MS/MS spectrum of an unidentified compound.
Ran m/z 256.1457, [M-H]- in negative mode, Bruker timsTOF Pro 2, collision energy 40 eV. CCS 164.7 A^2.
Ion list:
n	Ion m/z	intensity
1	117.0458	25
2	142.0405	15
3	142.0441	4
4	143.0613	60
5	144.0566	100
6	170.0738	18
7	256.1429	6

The [M-H]- assignment implies a neutral mass of 256.1457 + 1.0073 = 257.1530 Da.
Candidates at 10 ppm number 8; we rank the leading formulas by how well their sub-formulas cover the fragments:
C15H19N3O +0.6 ppm, 100%
C13H24NO2P -5.8 ppm, 55%
C8H16FN9 +6.6 ppm, 46%
The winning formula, C15H19N3O, shows a +0.6 ppm deviation and RDBE 8.
Explained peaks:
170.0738 C10H8N3-, loss of C5H10O
144.0566 C8H6N3-, loss of C7H12O
143.0613 C9H7N2-, loss of C6H11NO
142.0405 C8H4N3-, loss of C7H14O
Fragment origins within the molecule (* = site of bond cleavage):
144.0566 *Nc1ncnc2ccccc12
142.0405 *Nc1ncnc2ccccc12
Formula C15H19N3O - structure CC1CC(Nc2ncnc3ccccc23)CC(C)O1.
